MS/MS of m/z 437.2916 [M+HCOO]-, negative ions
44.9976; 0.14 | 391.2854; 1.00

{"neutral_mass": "392.2927", "formula": "C24H40O4", "neutral_losses": "CH2O2 (formic acid from the adduct) to 391.2854", "smiles": "C1(O)CCC2(C)C(C1)CC(O)C1C2CCC2(C)C(C(C)CCC(=O)O)CCC12", "reported_from": "Homo sapiens", "instrument": "Orbitrap ID-X", "collision_energy": "NCE 20"}
